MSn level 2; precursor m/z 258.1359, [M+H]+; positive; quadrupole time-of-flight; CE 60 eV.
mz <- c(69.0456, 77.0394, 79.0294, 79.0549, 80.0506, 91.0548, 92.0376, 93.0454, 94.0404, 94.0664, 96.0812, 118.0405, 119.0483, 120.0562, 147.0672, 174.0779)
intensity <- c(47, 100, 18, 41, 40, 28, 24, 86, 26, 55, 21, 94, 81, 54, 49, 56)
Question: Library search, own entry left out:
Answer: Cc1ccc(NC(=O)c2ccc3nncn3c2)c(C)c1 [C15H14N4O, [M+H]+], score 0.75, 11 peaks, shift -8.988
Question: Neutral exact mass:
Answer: 257.1277
Question: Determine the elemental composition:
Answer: C13H15N5O
Question: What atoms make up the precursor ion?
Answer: C13H16N5O+
Question: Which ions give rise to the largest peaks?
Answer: 174.0779 C8H8N5+; 147.0672 C7H7N4+; 120.0562 C6H6N3+; 118.0405 C6H4N3+; 94.0664 C6H8N+; 79.0549 C6H7+; 77.0394 C6H5+; 69.0456 C3H5N2+
Question: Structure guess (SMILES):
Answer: OC1CN(c2cc(-n3ccnc3)ncn2)CC12CC2
